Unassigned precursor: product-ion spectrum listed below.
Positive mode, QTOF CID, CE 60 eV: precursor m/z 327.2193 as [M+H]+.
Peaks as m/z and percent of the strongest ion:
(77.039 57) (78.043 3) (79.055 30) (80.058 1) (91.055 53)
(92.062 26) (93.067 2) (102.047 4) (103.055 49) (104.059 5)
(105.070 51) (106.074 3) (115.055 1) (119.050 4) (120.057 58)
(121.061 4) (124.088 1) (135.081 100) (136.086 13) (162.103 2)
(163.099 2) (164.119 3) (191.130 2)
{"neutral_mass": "326.2107", "precursor_ion": "C19H27N4O+", "fragments": "135.081 C9H11O+, 120.057 C6H6N3+, 105.070 C8H9+, 103.055 C8H7+, 92.062 C7H8+, 91.055 C7H7+, 79.055 C6H7+, 77.039 C6H5+", "diagnostic_ions": "91.055 = benzyl/tropylium; 77.039 = phenyl", "formula": "C19H26N4O", "rdbe": "9", "groups": "methoxy, tertiary amine, benzene ring, piperidine", "smiles": "COc1cc(CN2CCCC(c3n[nH]c(C4CC4)n3)C2)ccc1C", "name": "3-(5-cyclopropyl-1H-1,2,4-triazol-3-yl)-1-[(3-methoxy-4-methylphenyl)methyl]piperidine"}
